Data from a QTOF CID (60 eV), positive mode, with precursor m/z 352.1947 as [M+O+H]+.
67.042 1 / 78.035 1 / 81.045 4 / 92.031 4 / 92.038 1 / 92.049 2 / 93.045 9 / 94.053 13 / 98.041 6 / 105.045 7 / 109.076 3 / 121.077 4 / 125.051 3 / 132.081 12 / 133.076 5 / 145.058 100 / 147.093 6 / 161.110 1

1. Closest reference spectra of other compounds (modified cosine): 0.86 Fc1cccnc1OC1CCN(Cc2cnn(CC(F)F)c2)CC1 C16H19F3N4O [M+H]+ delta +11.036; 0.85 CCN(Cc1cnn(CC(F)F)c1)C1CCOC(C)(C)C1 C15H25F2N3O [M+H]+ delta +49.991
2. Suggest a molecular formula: C17H23F2N5
3. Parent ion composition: C17H24F2N5O+
4. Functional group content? tertiary amine; pyridine; pyrrolidine; pyrazole
5. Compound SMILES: c1(C)cccc(NCC2CCN(Cc3cnn(CC(F)F)c3)C2)n1
